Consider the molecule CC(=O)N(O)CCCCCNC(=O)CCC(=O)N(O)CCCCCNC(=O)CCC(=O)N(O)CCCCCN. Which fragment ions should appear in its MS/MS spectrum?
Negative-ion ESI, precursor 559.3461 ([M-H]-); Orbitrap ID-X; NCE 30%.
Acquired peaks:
ProductMz:
181.0978,199.1080,98.0244,241.1184,59.0135,317.2175,155.1186,259.1287,163.0873,217.1183,179.0819
rel_int:
100,92,59,41,38,31,14,12,10,4,4
annotation:
C9H13N2O2-,C9H15N2O3-,C4H4NO2-,C11H17N2O4-,C2H3O2-,-,C8H15N2O-,C11H19N2O5-,C9H11N2O-,C9H17N2O4-,C9H11N2O2-
